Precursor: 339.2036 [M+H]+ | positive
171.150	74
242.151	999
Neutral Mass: 338.1954
Formula: C16H26N4O4
Precursor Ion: C16H27N4O4+
Fragments: 242.151 C11H20N3O3+, 171.150 C9H19N2O+
Smiles: CC(O)CN1CCN(CC(=O)NC(=O)NCc2ccco2)C(C)C1
Instrument: Bruker timsTOF Pro 2
Collision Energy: 20 eV
Ccs: 186.2
